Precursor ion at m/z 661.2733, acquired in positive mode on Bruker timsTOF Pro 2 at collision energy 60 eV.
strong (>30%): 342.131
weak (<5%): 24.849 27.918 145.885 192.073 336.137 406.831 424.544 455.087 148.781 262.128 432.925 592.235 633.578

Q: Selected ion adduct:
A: [2M+Na]+
Q: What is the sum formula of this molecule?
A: C17H21NO5
Q: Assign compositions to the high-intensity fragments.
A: 342.131 C17H21NNaO5+
